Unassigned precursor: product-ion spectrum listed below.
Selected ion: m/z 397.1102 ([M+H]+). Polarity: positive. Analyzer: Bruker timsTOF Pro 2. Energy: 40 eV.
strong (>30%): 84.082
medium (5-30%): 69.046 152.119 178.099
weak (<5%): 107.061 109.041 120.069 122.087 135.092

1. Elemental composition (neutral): C17H21ClN4O3S
2. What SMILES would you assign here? CS(=O)(=O)c1ccc(CNC(=O)N2CCCCC2c2ncc[nH]2)cc1Cl
3. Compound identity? N-[(3-chloro-4-methanesulfonylphenyl)methyl]-2-(1H-imidazol-2-yl)piperidine-1-carboxamide
